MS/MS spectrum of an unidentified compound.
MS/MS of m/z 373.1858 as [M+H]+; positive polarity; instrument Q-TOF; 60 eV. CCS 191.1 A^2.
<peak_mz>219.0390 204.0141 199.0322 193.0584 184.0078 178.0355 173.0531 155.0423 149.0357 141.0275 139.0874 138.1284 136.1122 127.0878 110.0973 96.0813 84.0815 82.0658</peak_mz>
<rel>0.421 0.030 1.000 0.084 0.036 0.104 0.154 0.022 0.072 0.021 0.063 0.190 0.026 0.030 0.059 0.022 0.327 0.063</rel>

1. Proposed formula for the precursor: C17H24F3N4O2+
2. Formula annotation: C17H23F3N4O2
3. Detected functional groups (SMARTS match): methoxy; tertiary amine; urea; pyridine; piperidine; trifluoromethyl
4. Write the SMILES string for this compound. COc1cc(C(F)(F)F)ncc1NC(=O)NC1CCN(CC2CC2)CC1
